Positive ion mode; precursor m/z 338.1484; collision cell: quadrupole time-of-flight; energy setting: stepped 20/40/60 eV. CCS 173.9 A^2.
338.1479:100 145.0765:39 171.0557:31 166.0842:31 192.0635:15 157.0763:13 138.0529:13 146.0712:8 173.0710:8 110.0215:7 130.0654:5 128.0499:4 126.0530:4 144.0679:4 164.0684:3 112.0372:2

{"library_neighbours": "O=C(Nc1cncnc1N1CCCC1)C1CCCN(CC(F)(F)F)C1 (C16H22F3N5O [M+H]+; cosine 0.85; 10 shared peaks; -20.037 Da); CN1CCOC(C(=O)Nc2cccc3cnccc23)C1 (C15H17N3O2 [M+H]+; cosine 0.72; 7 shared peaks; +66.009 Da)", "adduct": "[M+H]+", "formula": "C17H18F3N3O", "rdbe": "9", "name": "N-(quinolin-5-yl)-1-(2,2,2-trifluoroethyl)piperidine-3-carboxamide", "smiles": "O=C(Nc1cccc2ncccc12)C1CCCN(CC(F)(F)F)C1"}
